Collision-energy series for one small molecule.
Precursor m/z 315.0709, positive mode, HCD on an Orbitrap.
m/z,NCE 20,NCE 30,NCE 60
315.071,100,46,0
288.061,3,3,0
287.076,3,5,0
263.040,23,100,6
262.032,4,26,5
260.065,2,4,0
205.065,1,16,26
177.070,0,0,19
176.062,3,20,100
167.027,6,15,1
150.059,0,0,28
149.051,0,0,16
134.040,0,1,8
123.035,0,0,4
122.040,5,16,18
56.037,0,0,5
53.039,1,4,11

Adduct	[M+H]+
Fragments	263.040 C11H8FN4OS+; 262.032 C11H7FN4OS+; 53.039 C4H5+
Formula	C15H11FN4OS
Smiles	n12ccn(-c3ccc(F)cc3)c(=O)c1nnc2SCC#CC
